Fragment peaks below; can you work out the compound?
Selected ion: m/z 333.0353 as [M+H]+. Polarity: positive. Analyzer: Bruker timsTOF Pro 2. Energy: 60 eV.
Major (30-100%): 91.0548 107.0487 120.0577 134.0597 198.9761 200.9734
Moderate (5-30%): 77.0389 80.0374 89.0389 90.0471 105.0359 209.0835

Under [M+H]+, neutral M equals 333.0353 - 1.0073 = 332.0280 Da.
Elemental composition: C14H13BrN4O, +2.3 ppm, RDBE 10.
With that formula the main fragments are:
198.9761 C8H8BrO+, loss of C6H6N4
134.0597 C8H8NO+, loss of C6H6BrN3
107.0487 C7H7O+, loss of C7H7BrN4; hydroxybenzyl
91.0548 C7H7+, loss of C7H7BrN4O; benzyl/tropylium
90.0471 C7H6+, loss of C7H8BrN4O
89.0389 C7H5+, loss of C7H9BrN4O
77.0389 C6H5+, loss of C8H9BrN4O; phenyl
Structural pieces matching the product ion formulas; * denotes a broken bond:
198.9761 *Cc1ccc(OC)cc1Br
134.0597 *NCc1ccc(OC)cc1*
107.0487 *c1ccc(OC)cc1*
Confirmed: COc1ccc(CNc2cnc3[nH]ncc3c2)c(Br)c1 (C14H13BrN4O).
